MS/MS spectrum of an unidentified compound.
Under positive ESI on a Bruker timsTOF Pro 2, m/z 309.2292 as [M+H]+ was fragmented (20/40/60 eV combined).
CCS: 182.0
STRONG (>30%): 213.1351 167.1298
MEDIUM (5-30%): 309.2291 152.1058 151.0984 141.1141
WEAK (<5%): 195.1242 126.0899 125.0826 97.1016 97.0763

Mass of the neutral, [M+H]+ basis: 309.2292 - 1.0073 = 308.2219 Da
For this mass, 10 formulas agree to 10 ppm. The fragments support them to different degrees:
C13H29FN4O3 -1.4 ppm, 48%
C16H28N4O2 +2.3 ppm, 100%
C14H33N2O3P -3.1 ppm, 92%
C9H25FN10O +7.3 ppm, 90%
Most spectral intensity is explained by C16H28N4O2; it sits at +2.3 ppm with RDBE 5.
Fragment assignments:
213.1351 C9H17N4O2+, loss of C7H12
167.1298 C8H15N4+, loss of C8H14O2
152.1058 C9H14NO+, loss of C7H15N3O
151.0984 C7H11N4+, loss of C9H18O2
141.1141 C6H13N4+, loss of C10H16O2
126.0899 C7H12NO+, loss of C9H17N3O
125.0826 C5H9N4+, loss of C11H20O2
ID: C(=O)(Nc1nc(C(C)C)nn1C)C(C)OC1CCCCCC1  FORMULA: C16H28N4O2
